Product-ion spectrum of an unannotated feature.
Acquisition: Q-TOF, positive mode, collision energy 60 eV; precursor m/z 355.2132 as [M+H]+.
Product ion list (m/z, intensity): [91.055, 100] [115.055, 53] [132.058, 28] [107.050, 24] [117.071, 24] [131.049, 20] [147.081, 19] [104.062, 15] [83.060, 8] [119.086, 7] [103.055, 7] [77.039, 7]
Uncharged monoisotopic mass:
354.2056
Formula:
C20H26N4O2
Substructures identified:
lactam; methoxy; secondary amine; benzene ring; imidazole
Proposed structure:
COc1ccccc1C=CCNC1CCC(=O)N(C)C1c1nccn1C
